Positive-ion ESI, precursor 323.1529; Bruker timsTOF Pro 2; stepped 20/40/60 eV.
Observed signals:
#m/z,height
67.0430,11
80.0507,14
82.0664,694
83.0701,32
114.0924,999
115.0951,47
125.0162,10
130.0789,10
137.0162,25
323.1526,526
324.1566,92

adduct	[M+H]+
neutral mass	322.1448
precursor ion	C17H24ClN2O2+
fragments	114.0924 C6H12NO+; 82.0664 C5H8N+
formula	C17H23ClN2O2
rdbe	7
groups	amide; methoxy; tertiary amine; benzene ring; pyrrolidine; aryl chloride
smiles	COC1CC(C(=O)NCC2(c3ccc(Cl)cc3)CC2)N(C)C1
